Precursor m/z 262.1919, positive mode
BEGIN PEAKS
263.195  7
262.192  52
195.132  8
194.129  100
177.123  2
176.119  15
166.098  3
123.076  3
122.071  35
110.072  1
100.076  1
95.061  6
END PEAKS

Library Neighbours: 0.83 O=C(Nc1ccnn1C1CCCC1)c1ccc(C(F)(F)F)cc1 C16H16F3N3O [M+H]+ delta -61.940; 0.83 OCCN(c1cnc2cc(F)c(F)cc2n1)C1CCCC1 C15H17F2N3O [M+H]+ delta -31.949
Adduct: [M+H]+
Neutral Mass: 261.1841
Candidate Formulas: C15H23N3O (+2.0 ppm), C12H24FN3O2 (-2.4 ppm), C13H28NO2P (-4.4 ppm), C8H20FN9 (+7.9 ppm); 5 CHNOPSFCl formulas within 10 ppm
Formula: C15H23N3O
Precursor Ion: C15H24N3O+
Smiles: Cc1cc(N2CCC(OC3CCCC3)CC2)ncn1
Instrument: Bruker timsTOF Pro 2
Collision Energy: 40 eV
Ccs: 167.6
